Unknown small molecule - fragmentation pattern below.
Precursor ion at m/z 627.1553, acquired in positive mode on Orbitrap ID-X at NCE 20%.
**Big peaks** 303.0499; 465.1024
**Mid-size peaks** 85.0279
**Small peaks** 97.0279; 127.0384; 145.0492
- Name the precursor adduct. [M+H]+
- What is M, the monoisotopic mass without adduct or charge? 626.1483
- Empirical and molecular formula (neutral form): C27H30O17
- Determine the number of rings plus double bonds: 13
- From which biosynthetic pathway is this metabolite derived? Shikimates and Phenylpropanoids / Flavonoids
- Structure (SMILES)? C1(Oc2c(O)cc(O)c3c(=O)c(OC4OC(CO)C(O)C(O)C4O)c(-c4ccc(O)cc4)oc23)OC(CO)C(O)C(O)C1O
- Compound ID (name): Linocinamarin
- List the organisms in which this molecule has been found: Rhodiola rosea
